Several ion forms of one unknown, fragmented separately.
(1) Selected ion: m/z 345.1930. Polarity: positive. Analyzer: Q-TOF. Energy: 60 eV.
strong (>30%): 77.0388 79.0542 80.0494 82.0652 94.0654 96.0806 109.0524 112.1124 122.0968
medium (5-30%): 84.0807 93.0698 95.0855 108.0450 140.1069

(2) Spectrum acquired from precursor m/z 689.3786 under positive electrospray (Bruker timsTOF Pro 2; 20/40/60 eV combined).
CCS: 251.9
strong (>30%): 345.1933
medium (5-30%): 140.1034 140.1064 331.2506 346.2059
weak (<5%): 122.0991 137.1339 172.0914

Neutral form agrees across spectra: 344.1857 from 345.1930 as [M+H]+; 344.1857 from 689.3786 as [2M+H]+.
Question: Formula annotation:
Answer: C18H24N4O3
Question: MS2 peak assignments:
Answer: from the [2M+H]+ precursor, 345.1933 C18H25N4O3+, 122.0991 C8H12N+
Question: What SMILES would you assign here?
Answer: Cc1noc(COc2ccc(NC(=O)CCC3CCNCC3)cc2)n1
